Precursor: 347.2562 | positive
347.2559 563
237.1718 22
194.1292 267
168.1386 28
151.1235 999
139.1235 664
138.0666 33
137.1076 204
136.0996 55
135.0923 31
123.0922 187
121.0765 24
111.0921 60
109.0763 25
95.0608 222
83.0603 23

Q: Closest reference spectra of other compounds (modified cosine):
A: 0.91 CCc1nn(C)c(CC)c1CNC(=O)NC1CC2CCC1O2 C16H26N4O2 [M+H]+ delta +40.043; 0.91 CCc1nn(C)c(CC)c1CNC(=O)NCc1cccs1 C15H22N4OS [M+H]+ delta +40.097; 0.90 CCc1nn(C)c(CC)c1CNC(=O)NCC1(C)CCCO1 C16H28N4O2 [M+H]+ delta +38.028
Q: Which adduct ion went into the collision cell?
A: [M+H]+
Q: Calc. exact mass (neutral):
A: 346.2481
Q: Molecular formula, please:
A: C18H30N6O
Q: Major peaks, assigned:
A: 194.1292 C10H16N3O+; 151.1235 C9H15N2+; 139.1235 C8H15N2+; 137.1076 C8H13N2+; 136.0996 C8H12N2+; 123.0922 C7H11N2+; 111.0921 C6H11N2+; 95.0608 C5H7N2+
Q: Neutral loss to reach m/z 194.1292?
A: C8H15N3
Q: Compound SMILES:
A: CCc1nn(C)c(CC)c1CNC(=O)NC(C)c1cnn(C(C)C)c1
Q: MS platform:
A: Bruker timsTOF Pro 2
Q: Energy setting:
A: 20/40/60 eV combined
Q: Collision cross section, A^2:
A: 186.7
